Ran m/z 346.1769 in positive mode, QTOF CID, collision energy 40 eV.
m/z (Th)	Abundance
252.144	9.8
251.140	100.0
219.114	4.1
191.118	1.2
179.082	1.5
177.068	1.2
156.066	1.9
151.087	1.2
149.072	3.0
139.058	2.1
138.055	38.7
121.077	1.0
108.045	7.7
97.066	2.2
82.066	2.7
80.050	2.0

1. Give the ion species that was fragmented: [M+H]+
2. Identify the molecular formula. C18H23N3O4
3. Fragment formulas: 251.140 C13H19N2O3+, 219.114 C12H15N2O2+, 149.072 C8H9N2O+, 138.055 C7H8NO2+, 108.045 C6H6NO+
4. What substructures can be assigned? amide, methoxy, pyridine, pyrrolidine
5. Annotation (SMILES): CCCc1cc(C(=O)N2CC(OC)CC2COc2cccnc2)no1
